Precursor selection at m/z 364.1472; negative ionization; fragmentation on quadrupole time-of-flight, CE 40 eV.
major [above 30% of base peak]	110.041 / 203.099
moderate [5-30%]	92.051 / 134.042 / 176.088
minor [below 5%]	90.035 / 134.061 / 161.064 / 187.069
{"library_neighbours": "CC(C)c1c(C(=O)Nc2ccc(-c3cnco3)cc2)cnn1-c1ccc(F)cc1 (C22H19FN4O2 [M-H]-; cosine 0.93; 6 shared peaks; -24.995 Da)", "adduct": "[M-H]-", "candidate_formulas": "C21H20FN3O2 (+1.4 ppm), C17H26ClF2NO3 (-6.7 ppm), C14H27ClF3NO4 (-9.8 ppm); 74 CHNOPSFCl formulas within 10 ppm", "formula": "C21H20FN3O2", "fragments": "203.099 C12H12FN2-; 92.051 C6H6N-", "smiles": "c1(C(=O)Nc2ccc3c(c2)COC3)cnn(-c2ccc(F)cc2)c1C(C)C"}
